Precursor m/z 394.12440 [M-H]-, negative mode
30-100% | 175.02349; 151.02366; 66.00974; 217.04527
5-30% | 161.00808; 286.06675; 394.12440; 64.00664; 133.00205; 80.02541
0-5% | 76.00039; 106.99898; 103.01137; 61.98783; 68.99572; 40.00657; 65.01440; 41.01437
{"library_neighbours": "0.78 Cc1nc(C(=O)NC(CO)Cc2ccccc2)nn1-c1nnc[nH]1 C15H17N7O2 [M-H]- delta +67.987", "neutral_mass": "395.1318", "candidate_formulas": "C16H16F3N7O2 (-0.2 ppm), C14H25ClF3NO6 (-1.5 ppm), C23H19F2NO3 (-4.1 ppm); 68 CHNOPSFCl formulas within 5 ppm", "formula": "C16H16F3N7O2", "precursor_ion": "C16H15F3N7O2-", "smiles": "Cc1nc(C(=O)NC(CO)Cc2ccccc2)nn1-c1n[nH]c(C(F)(F)F)n1", "instrument": "Orbitrap ID-X, MSn scans merged into one pseudo-MS2", "collision_energy": "NCE 20/40/45/60 merged"}
